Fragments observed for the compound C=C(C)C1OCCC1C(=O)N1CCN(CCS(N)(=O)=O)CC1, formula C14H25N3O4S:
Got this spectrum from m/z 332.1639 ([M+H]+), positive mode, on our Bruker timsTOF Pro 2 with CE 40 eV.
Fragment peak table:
84.068 33
99.092 38
113.071 33
125.072 57
139.087 79
178.065 51
194.096 37
220.075 100
